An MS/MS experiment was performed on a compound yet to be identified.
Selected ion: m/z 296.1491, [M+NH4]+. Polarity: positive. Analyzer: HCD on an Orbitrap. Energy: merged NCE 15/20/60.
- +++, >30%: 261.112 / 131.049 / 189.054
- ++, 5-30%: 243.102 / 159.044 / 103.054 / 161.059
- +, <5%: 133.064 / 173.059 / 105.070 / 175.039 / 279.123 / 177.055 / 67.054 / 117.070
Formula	C15H18O5
Smiles	COc1ccc2ccc(=O)oc2c1CC(O)C(C)(C)O
Name	Meranzin
Main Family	Rutaceae
